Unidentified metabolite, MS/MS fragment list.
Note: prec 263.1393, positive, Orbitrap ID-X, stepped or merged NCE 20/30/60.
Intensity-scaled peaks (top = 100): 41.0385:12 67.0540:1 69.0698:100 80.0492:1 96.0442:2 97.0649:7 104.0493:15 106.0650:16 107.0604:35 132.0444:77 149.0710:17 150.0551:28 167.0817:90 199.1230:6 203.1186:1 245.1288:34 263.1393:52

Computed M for [M+H]+: 263.1393 - 1.0073 = 262.1320
My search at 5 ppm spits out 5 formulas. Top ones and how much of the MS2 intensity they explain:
C14H18N2O3 +1.1 ppm, 100%
C7H18N8OS -1.5 ppm, 47%
C12H20F2N2S +1.9 ppm, 38%
C9H19ClN6O +4.3 ppm, 49%
In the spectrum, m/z 199.1230 is attributed to C13H15N2+ from C14H18N2O3, which C9H19ClN6O cannot reproduce.
Given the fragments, C14H18N2O3 is the most plausible formula (+1.1 ppm; RDBE 7).
Fragment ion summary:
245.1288 C14H17N2O2+, loss of water (H2O)
167.0817 C8H11N2O2+, loss of C6H8O
150.0551 C8H8NO2+, loss of C6H11NO
149.0710 C8H9N2O+, loss of C6H10O2
132.0444 C8H6NO+, loss of C6H13NO2
107.0604 C6H7N2+, loss of C8H12O3
106.0650 C7H8N+, loss of C7H11NO3
104.0493 C7H6N+, loss of C7H13NO3
69.0698 C5H9+, loss of C9H10N2O3
The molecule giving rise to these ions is C1CCC(C(=O)NC(CC(=O)O)c2ccccn2)C1 (C14H18N2O3).
